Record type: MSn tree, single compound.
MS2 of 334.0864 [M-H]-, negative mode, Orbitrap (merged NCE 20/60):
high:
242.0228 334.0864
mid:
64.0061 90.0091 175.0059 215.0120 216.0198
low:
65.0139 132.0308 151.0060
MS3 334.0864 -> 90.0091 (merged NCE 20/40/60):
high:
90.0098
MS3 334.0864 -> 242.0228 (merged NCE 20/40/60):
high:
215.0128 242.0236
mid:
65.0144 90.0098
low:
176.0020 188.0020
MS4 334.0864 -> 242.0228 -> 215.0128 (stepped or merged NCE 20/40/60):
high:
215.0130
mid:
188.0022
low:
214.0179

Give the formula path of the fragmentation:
C18H13ClN5- -(C7H8)-> C11H5ClN5- -(CHN)-> C10H4ClN4-
Question: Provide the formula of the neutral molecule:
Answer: C18H14ClN5
Question: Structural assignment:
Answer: Clc1ccc(-n2ncc3c(NCc4ccccc4)ncnc32)cc1
